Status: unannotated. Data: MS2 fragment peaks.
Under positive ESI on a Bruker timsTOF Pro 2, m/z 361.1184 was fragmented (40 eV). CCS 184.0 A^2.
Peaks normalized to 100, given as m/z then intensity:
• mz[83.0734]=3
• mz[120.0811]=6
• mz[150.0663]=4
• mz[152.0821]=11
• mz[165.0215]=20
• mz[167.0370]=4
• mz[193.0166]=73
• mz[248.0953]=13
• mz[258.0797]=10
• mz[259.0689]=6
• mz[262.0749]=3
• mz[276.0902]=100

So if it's [M+H]+, the molecule itself is 361.1184 - 1.0073 = 360.1111 Da.
110 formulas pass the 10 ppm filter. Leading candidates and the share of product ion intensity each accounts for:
C21H16N2O4 +0.3 ppm, 100%
C14H16N8O2S -1.6 ppm, 100%
C13H20N4O6S +2.1 ppm, 100%
C16H17ClN6O2 +2.7 ppm, 100%
Tie-break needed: C16H17ClN6O2 = C21H16N2O4 on fragment coverage. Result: C16H17ClN6O2 (+2.7 ppm, RDBE 11).
Interpretation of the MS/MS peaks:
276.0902 C14H15ClN3O+, loss of C2H3N3O
258.0797 C14H13ClN3+, loss of C2H5N3O2
248.0953 C13H15ClN3+, loss of C3H3N3O2
193.0166 C9H6ClN2O+, loss of C7H12N4O
165.0215 C8H6ClN2+, loss of C8H12N4O2
152.0821 C7H10N3O+, loss of C9H8ClN3O
150.0663 C7H8N3O+, loss of C9H10ClN3O
Here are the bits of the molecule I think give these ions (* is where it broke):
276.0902 *C1CCCCN1Cc1cc(=O)n2cc(Cl)ccc2n1
193.0166 *Cc1cc(=O)n2cc(Cl)ccc2n1
152.0821 *CCCCC(*)c1nc(=O)[nH][nH]1
150.0663 *CCCCC(*)c1nc(=O)[nH][nH]1
Record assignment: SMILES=O=c1nc(C2CCCCN2Cc2cc(=O)n3cc(Cl)ccc3n2)[nH][nH]1; formula=C16H17ClN6O2
